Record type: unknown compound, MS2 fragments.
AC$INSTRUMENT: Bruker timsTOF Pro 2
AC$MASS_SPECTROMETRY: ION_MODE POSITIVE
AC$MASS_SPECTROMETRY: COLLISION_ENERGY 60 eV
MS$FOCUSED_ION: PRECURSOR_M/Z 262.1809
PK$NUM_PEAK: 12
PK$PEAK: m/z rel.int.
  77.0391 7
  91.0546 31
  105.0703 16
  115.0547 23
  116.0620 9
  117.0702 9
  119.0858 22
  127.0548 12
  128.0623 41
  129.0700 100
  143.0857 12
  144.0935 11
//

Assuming [M+H]+, subtracting the adduct gives 262.1809 - 1.0073 = 261.1736 Da for the neutral.
Even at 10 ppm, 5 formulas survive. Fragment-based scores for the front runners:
C9H23N7S +0.2 ppm, 0%
C16H23NO2 +2.9 ppm, 96%
C9H20FN7O +8.8 ppm, 63%
Note: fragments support C16H23NO2 best. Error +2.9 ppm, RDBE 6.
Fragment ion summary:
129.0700 C10H9+, loss of C6H15NO2
128.0623 C10H8+, loss of C6H16NO2
127.0548 C10H7+, loss of C6H17NO2
119.0858 C9H11+, loss of C7H13NO2
115.0547 C9H7+, loss of C7H17NO2
105.0703 C8H9+, loss of C8H15NO2
91.0546 C7H7+, loss of C9H17NO2; benzyl/tropylium
Assigned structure Cc1ccc(C2CCCN2CCCC(=O)O)cc1C; molecular formula C16H23NO2.
